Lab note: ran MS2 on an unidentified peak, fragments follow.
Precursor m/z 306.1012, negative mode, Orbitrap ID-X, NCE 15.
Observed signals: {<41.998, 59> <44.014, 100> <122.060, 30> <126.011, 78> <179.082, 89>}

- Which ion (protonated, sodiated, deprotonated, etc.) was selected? [M-H]-
- Neutral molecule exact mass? 307.1088
- Which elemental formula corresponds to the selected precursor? C15H17ClN3O2-
- Which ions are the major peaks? 179.082 C9H11N2O2-; 44.014 CH2NO-; 41.998 CNO-
- Which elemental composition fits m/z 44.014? CH2NO-
- The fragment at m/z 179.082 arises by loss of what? C6H6ClN
- Peaks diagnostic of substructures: 41.998 = cyanate
- Formula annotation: C15H18ClN3O2
- Degrees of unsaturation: 8
- Please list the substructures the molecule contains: alcohol, urea, benzene ring, aryl chloride
- Candidate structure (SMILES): Cn1cccc1C(O)CCNC(=O)Nc1ccccc1Cl
